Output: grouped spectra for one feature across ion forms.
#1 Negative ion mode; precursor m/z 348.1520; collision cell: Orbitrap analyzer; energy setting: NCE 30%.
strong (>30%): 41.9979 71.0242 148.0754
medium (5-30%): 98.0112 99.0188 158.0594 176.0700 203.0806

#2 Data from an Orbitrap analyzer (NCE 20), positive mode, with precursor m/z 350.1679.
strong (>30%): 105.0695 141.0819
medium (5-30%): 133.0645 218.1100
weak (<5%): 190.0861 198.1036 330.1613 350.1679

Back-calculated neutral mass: 349.1593 from 348.1520 as [M-H]-, 349.1606 from 350.1679 as [M+H]+.
Identify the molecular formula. C18H21F2N3O2. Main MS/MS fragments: from the [M-H]- precursor, 203.0806 C11H11N2O2-; 148.0754 C9H10NO-; 71.0242 C2H3N2O-; 41.9979 CNO-. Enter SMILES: O=C(CCc1ccccc1)NCc1nc(C2CCC(F)(F)CC2)no1.
